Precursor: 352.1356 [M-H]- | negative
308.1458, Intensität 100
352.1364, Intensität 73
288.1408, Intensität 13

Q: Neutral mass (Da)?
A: 353.1427
Q: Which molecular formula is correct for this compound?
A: C21H20FNO3
Q: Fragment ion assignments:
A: 308.1458 C20H19FNO-
Q: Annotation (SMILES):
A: O=C(O)c1ccc(C(=O)N2CC(c3ccccc3)C3CCCC32)c(F)c1
Q: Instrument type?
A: Bruker timsTOF Pro 2
Q: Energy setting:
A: 20 eV
Q: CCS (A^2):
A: 195.0
